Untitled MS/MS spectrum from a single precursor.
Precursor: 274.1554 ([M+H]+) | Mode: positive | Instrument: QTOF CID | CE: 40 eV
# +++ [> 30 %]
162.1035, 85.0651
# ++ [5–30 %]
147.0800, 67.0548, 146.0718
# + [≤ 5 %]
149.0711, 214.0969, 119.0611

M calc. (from [M+H]+): 274.1554 - 1.0073 = 273.1481 Da
12 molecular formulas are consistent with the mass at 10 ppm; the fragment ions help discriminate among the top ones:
C15H19N3O2 +1.5 ppm, 100%
C13H24NO3P -4.6 ppm, 87%
C14H24ClNO2 -5.2 ppm, 87%
C8H16FN9O +7.1 ppm, 97%
Best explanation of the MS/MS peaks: C15H19N3O2 (+1.5 ppm, RDBE 8).
Major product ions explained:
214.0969 C12H12N3O+, loss of C3H8O
162.1035 C9H12N3+, loss of C6H8O2
146.0718 C8H8N3+, loss of C7H12O2
119.0611 C7H7N2+, loss of C8H13NO2
85.0651 C5H9O+, loss of C10H11N3O
67.0548 C5H7+, loss of C10H13N3O2
Pretty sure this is CC1CCC(C(=O)N(C)c2nc3ccccc3n2C)O1 - formula checks out as C15H19N3O2.
